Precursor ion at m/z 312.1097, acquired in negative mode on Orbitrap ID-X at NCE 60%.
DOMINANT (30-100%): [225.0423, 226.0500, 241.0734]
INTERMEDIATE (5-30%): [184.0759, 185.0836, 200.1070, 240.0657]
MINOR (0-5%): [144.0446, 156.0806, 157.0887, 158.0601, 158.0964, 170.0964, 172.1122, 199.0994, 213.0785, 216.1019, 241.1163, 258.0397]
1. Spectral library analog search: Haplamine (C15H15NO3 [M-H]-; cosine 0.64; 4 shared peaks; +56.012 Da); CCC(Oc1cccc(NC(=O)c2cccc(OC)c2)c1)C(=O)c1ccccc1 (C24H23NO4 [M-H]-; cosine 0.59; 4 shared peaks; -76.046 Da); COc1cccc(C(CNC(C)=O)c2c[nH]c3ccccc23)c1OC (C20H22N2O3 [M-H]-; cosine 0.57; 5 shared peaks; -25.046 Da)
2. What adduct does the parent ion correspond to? [M-H]-
3. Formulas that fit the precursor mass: C13H17F2N5S (-0.9 ppm), C15H15N5O3 (-1.6 ppm), C12H24FNO3S2 (-3.8 ppm), C8H21ClN7O2P (-4.2 ppm), C8H20FN7OS2 (+4.8 ppm); 20 CHNOPSFCl formulas within 5 ppm
4. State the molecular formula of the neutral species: C15H15N5O3
5. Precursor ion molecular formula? C15H14N5O3-
6. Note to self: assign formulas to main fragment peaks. 226.0500 C13H8NO3-; 184.0759 C12H10NO-
7. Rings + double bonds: 11
8. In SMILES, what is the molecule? CC(C)c1ccc2c(c1)c(O)c(C(=O)c1nn[nH]n1)c(=O)n2C
